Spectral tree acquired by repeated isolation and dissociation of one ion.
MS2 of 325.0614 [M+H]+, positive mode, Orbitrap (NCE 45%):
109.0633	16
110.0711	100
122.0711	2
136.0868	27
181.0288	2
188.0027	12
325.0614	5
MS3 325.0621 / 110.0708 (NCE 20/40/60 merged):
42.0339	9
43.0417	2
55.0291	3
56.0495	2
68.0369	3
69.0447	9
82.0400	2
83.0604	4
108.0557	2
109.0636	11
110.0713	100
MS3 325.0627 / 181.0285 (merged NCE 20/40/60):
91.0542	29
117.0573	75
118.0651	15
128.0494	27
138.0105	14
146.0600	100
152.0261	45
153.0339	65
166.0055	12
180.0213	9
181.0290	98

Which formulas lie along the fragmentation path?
C14H15Cl2N4O+, minus C9H7Cl2NO gives C5H8N3+
{"formula": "C14H14Cl2N4O", "smiles": "CC(C(=O)Nc1cc(Cl)ccc1Cl)N1CCn2ccnc21"}
